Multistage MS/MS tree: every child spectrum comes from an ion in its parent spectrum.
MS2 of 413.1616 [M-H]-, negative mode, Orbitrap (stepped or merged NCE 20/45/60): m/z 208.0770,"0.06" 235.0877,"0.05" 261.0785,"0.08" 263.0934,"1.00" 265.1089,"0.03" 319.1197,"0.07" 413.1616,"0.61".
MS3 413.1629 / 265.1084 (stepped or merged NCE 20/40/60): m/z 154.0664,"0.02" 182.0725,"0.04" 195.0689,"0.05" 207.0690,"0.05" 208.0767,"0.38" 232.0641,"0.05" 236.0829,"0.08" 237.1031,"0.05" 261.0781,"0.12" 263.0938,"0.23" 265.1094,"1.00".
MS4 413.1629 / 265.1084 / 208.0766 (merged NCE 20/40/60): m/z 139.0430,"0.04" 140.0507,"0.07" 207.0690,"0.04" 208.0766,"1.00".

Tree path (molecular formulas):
C24H21N4O3-, minus C9H8O2 gives C15H13N4O-
Suggest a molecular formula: C24H22N4O3. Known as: 6-(2-phenoxypropanoyl)-2-phenyl-5,6,7,8-tetrahydropyrazolo[1,5-a]pyrido[3,4-d]pyrimidin-9(1H)-one. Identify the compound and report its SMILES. CC(Oc1ccccc1)C(=O)N1CCc2c(nc3cc(-c4ccccc4)[nH]n3c2=O)C1.
